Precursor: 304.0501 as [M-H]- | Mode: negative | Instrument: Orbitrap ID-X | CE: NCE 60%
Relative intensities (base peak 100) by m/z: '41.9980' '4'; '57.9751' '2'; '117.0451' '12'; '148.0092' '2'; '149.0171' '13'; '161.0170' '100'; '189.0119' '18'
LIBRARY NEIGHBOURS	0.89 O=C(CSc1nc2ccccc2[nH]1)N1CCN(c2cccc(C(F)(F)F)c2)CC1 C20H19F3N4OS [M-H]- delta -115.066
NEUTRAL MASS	305.0583
FORMULA	C12H11N5O3S
SMILES	COc1nonc1NC(=O)CSc1nc2ccccc2[nH]1
